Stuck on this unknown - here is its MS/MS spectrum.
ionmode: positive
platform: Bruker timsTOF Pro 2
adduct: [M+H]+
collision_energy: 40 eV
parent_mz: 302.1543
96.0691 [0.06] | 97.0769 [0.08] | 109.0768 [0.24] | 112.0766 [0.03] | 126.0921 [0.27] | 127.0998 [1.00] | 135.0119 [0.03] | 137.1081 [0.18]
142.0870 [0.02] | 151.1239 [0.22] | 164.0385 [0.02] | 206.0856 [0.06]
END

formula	C13H23N3O3S
rdbe	4
groups	amide; pyrazole
smiles	Cc1cc(C)n(CC(C)CNC(=O)C(C)S(C)(=O)=O)n1
